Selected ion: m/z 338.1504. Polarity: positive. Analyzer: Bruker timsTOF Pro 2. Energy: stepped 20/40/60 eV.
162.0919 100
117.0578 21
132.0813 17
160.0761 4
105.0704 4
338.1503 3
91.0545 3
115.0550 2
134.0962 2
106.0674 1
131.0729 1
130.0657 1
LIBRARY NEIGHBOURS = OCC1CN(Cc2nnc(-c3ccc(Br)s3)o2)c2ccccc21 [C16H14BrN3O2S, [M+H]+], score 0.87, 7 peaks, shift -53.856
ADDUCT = [M+H]+
FORMULA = C19H19N3O3
DIAGNOSTIC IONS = 91.0545 = benzyl/tropylium
SMILES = O=C1CN(C(=O)C(C)Nc2ccc3c(c2)COC3)c2ccccc2N1
